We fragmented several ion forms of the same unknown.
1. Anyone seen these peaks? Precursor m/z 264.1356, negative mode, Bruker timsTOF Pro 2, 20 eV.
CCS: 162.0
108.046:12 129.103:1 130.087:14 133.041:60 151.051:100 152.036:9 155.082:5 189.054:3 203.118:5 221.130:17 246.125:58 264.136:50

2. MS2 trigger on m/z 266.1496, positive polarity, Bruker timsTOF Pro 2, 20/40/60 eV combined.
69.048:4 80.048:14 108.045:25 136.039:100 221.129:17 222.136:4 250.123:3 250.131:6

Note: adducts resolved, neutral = 265.1429 from 264.1356 as [M-H]-, 265.1423 from 266.1496 as [M+H]+.
Which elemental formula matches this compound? C13H19N3O3. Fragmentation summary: from the [M+H]+ precursor, 250.131 C13H18N2O3+; 221.129 C12H17N2O2+; 136.039 C7H6NO2+; 108.045 C6H6NO+; 80.048 C5H6N+. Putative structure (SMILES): CCCCN(CC(N)=O)C(=O)c1ccc(C)[nH]c1=O.
